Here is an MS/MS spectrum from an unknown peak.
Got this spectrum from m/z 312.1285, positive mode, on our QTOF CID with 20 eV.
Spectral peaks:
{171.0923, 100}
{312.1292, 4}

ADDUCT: [M+H-CH3OH]+
PRECURSOR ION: C16H18N5S+
FORMULA: C17H21N5OS
RDBE: 10
GROUPS: methoxy, benzene ring, pyrazole
SMILES: COC(C)(C)c1nsc(NCc2ccc(-n3cccn3)cc2C)n1
